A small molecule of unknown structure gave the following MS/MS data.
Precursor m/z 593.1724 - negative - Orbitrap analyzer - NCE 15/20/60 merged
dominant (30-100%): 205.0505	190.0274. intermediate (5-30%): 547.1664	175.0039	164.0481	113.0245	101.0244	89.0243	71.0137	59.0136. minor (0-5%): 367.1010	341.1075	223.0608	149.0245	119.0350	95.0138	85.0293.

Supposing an [M+HCOO]- ion, M works out to 593.1724 - 44.9982 = 548.1742 Da.
For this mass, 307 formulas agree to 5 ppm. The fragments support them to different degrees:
C23H32O15 +0.1 ppm, 100%
C29H24N8O2S -0.2 ppm, 100%
C23H23F3N8O5 -0.3 ppm, 100%
Fragment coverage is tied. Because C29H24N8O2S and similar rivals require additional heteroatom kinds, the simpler C23H32O15 is chosen (+0.1 ppm; RDBE 8).
Subformula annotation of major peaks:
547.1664 C23H31O15-, loss of formic acid from the adduct (CH2O2)
205.0505 C11H9O4-, loss of C13H24O13
190.0274 C10H6O4-, loss of C14H27O13
101.0244 C4H5O3-, loss of C20H28O14
89.0243 C3H5O3-, loss of C21H28O14
71.0137 C3H3O2-, loss of C21H30O15
59.0136 C2H3O2-, loss of C22H30O15; acetate or sugar cross-ring ion
It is Sibiricose A6, C23H32O15; SMILES string COc1cc(C=CC(=O)OC2C(O)C(CO)OC2(CO)OC2OC(CO)C(O)C(O)C2O)cc(OC)c1O.
How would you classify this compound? Cinnamic acids and derivatives / Hydroxycinnamic acids and derivatives
Organism(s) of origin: Polygala tenuifolia, Polygala sibirica, Asemeia floribunda, Polygala arillata
